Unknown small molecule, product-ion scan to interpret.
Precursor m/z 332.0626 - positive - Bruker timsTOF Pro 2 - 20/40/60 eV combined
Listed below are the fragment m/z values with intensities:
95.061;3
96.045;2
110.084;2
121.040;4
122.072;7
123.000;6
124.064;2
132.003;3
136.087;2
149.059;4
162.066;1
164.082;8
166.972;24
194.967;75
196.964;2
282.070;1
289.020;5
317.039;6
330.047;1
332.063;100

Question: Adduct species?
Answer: [M+H]+
Question: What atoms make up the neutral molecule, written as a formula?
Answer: C16H14ClN3OS
Question: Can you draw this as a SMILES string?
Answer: CN(C)c1ccc(NC(=O)c2sc3ccccc3c2Cl)cn1
